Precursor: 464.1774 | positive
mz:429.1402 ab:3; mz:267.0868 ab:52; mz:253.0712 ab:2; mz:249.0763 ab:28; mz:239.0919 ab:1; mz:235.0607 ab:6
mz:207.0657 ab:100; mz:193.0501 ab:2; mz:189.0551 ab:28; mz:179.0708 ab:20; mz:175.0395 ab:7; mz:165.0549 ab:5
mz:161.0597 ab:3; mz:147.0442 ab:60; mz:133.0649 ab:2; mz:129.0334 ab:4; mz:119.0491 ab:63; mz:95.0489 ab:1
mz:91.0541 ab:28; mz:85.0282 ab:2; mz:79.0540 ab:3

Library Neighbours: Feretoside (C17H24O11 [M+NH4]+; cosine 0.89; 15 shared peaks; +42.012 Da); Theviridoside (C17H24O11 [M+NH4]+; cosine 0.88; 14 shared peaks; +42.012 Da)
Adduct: [M+NH4]+
Formula: C19H26O12
Precursor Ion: C19H30NO12+
Fragments: 207.0657 C11H11O4+; 147.0442 C9H7O2+; 119.0491 C8H7O+
Class: Lipids and lipid-like molecules > Prenol lipids > Terpene glycosides
Np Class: Terpenoids > Monoterpenoids
Name: Daphylloside
Smiles: COC(=O)C1=COC(OC2OC(CO)C(O)C(O)C2O)C2C(COC(C)=O)=CC(O)C12
Main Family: Rubiaceae
Instrument: Orbitrap ID-X
Collision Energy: NCE 15/20/60 merged
